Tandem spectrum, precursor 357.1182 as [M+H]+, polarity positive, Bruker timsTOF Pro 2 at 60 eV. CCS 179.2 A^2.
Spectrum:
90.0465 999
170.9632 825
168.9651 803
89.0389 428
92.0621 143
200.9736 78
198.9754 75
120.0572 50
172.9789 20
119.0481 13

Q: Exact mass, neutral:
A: 356.1099
Q: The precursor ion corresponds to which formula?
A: C16H26BrN2O2+
Q: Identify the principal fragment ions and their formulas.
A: 168.9651 C7H6Br+, 90.0465 C7H6+, 89.0389 C7H5+
Q: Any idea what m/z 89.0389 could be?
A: C7H5+
Q: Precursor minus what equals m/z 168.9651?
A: C9H20N2O2
Q: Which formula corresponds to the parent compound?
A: C16H25BrN2O2
Q: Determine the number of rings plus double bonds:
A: 5
Q: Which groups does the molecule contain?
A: amide, methoxy, tertiary amine, benzene ring, aryl bromide
Q: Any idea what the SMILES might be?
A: c1cc(Br)cc(CN(C)C(C)C(=O)NCC(C)C)c1OC
